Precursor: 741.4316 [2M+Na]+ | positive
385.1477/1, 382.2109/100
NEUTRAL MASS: 359.2209
FORMULA: C20H29N3O3
RDBE: 8
INSTRUMENT: Bruker timsTOF Pro 2
COLLISION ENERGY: 40 eV
CCS: 263.2
